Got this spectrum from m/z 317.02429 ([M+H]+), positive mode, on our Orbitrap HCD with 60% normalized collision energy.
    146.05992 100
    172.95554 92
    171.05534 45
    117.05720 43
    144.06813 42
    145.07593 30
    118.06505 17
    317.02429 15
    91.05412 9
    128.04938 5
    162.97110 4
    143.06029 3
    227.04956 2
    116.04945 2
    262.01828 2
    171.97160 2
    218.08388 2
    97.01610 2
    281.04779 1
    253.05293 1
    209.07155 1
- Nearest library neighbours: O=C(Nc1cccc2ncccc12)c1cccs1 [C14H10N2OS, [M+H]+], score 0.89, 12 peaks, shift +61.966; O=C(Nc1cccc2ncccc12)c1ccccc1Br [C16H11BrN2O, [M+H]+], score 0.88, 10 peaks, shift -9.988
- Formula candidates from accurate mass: C16H10Cl2N2O (0.0 ppm), C14H6ClFN4O2 (+2.2 ppm), C11H10Cl2F4N2 (+4.1 ppm); 48 CHNOPSFCl formulas within 5 ppm
- Elemental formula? C16H10Cl2N2O
- Identify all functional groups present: amide, benzene ring, pyridine, aryl chloride
- Candidate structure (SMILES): O=C(Nc1cnc2ccccc2c1)c1ccc(Cl)c(Cl)c1
